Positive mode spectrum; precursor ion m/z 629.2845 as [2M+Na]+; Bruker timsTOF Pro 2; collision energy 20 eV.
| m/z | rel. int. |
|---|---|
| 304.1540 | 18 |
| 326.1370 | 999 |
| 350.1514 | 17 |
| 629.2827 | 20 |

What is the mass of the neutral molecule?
303.1471
Elemental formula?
C17H21NO4
